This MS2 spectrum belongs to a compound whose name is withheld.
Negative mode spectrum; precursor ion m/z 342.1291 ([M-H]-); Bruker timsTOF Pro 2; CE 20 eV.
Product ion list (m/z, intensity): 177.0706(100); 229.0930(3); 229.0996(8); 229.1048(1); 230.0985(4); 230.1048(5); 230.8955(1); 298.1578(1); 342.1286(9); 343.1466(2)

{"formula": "C15H22FN3O3S", "smiles": "NS(=O)(=O)CC1CCN(C(=O)NCCc2cccc(F)c2)CC1"}
